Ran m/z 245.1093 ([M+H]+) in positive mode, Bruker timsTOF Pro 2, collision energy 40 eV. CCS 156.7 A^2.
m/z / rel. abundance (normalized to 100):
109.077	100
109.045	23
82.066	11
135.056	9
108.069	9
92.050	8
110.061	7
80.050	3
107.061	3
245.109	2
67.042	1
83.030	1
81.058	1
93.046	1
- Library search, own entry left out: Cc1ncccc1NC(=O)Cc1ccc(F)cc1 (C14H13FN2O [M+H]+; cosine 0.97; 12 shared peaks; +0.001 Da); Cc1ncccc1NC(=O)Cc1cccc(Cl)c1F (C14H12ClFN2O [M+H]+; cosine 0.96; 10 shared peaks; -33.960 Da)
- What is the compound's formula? C14H13FN2O
- Major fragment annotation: 135.056 C7H7N2O+, 109.077 C6H9N2+, 109.045 C7H6F+
- Any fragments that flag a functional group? 109.045 = fluorobenzyl
- Best-matching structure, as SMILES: c1(F)ccc(CC(=O)Nc2cnccc2C)cc1
- Which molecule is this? 2-(4-fluorophenyl)-N-(4-methylpyridin-3-yl)acetamide
